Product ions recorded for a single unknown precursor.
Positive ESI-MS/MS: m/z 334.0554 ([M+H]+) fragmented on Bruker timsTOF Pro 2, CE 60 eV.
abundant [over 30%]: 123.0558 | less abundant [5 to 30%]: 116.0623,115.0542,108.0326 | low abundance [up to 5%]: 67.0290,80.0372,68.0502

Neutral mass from [M+H]+: 334.0554 - 1.0073 = 333.0481 Da.
Allowing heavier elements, C15H16BrN3O fits at +1.3 ppm (RDBE 9).
So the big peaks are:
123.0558 C6H7N2O+, loss of C9H10BrN
116.0623 C9H8+, loss of C6H9BrN3O
115.0542 C9H7+, loss of C6H10BrN3O
108.0326 C5H4N2O+, loss of C10H13BrN
67.0290 C3H3N2+, loss of C12H14BrNO
Portions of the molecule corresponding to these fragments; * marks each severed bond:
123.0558 *C(=O)c1cc(CC)n[nH]1
116.0623 *c1cccc(C2CC2*)c1
115.0542 *c1cccc(C2CC2*)c1
108.0326 *Cc1cc(C(*)=O)[nH]n1
Solution: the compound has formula C15H16BrN3O and SMILES c1ccc(C2CC2NC(=O)c2cc(CC)n[nH]2)cc1Br.
